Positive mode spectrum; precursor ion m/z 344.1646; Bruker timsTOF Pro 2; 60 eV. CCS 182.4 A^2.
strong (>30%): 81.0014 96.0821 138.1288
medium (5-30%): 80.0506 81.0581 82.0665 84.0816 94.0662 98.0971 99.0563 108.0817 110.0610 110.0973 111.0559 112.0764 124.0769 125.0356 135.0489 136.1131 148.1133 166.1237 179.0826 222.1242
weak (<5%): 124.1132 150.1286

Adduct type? [M+H]+
Neutral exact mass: 343.1566
Which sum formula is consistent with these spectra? C15H25N3O4S
Tentative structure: Cc1cc(NC(=O)C2CCN(CC(C)CS(C)(=O)=O)CC2)no1
